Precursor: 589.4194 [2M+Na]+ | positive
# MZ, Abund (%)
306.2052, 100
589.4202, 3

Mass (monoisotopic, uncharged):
283.2147
Chemical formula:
C16H29NO3
MS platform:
Bruker timsTOF Pro 2
Energy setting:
20/40/60 eV combined
CCS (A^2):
251.8
